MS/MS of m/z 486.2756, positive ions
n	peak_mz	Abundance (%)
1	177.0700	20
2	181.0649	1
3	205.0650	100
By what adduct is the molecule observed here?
[M+H]+
So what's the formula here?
C30H35N3O3
Anyone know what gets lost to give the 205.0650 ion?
C15H27N3O2
Predicted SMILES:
O=C(c1c2ccccc2cc2ccccc12)N1CCC(N2CCCC(C(=O)N3CCOCC3)C2)CC1
Instrument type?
Orbitrap ID-X
Which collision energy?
60% (normalized)
